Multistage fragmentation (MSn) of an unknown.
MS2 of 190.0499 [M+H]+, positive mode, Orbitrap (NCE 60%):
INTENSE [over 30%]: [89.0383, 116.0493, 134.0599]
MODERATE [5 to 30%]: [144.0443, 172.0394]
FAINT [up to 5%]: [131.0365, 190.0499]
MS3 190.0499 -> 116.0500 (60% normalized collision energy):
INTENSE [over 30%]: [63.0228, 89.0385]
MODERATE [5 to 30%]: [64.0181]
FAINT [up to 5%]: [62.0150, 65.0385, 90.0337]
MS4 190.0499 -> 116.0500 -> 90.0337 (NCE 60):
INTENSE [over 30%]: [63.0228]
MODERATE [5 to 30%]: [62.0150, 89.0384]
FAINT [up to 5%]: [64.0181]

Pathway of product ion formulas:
C10H8NO3+ -(C2H2O3)-> C8H6N+ -(C2H2)-> C6H4N+
Q: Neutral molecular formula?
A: C10H7NO3
Q: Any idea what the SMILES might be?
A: O=C(O)c1ccc2cccnc2c1O
